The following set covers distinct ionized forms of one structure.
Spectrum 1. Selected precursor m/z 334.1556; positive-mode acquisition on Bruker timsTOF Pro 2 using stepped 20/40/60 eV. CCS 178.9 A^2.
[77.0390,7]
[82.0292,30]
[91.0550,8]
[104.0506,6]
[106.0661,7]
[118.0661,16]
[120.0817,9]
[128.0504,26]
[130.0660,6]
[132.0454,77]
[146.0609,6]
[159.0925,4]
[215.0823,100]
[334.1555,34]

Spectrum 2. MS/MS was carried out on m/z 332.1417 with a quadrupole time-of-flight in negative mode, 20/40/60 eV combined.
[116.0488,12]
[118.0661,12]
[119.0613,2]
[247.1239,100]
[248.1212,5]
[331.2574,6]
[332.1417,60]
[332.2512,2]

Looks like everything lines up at 333.1483 from 334.1556 as [M+H]+, 333.1490 from 332.1417 as [M-H]- neutral.
Q: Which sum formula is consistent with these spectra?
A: C20H19N3O2
Q: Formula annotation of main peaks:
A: from the [M+H]+ precursor, 215.0823 C12H11N2O2+, 132.0454 C8H6NO+, 128.0504 C9H6N+, 118.0661 C8H8N+, 82.0292 C4H4NO+
Q: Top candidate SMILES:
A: Cc1cc(C(=O)Nc2ccccc2CN2CCc3ccccc32)on1
